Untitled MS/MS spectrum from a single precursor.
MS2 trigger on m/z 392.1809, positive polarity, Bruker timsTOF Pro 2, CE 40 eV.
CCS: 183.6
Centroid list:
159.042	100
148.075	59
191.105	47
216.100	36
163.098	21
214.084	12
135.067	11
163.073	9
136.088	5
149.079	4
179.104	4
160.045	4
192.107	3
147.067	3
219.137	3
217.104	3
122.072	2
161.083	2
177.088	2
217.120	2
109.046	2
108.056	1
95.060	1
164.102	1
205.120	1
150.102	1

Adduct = [M+H]+
Formula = C18H20F3N7
Smiles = c12ncnc(N3CCCN(Cc4ccc(C(F)(F)F)cc4)CC3)c1nnn2C
Name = 1-{3-methyl-3H-[1,2,3]triazolo[4,5-d]pyrimidin-7-yl}-4-{[4-(trifluoromethyl)phenyl]methyl}-1,4-diazepane
